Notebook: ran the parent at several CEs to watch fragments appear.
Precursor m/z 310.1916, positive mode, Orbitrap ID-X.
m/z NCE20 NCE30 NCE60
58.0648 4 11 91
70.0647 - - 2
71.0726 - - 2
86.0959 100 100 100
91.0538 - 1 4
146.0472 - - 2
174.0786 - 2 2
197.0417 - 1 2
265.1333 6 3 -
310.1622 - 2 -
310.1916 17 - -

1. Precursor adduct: [M+H]+
2. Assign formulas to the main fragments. 86.0959 C5H12N+, 58.0648 C3H8N+
3. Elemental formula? C19H23N3O
4. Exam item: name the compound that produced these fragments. Benzydamine
5. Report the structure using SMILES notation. CN(C)CCCOc1nn(Cc2ccccc2)c2ccccc12
